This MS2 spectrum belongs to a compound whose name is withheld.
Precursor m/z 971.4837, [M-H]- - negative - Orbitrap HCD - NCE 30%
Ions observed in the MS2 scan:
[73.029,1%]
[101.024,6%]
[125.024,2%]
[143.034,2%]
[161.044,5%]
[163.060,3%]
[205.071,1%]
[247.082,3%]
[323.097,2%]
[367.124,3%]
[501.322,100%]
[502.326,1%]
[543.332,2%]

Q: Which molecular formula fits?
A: C48H76O20
Q: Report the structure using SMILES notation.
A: C=C(C)C1CCC2(C(=O)OC3OC(COC4OC(CO)C(OC5OC(C)C(O)C(O)C5O)C(O)C4O)C(O)C(O)C3O)CCC3(C)C(CC(O)C4C5(C)C(CC(=O)O)OC(C)(C)C5CCC43C)C12
Q: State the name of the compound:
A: Isochiisanoside
Q: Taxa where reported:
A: Eleutherococcus divaricatus, Eleutherococcus sessiliflorus and 1 more
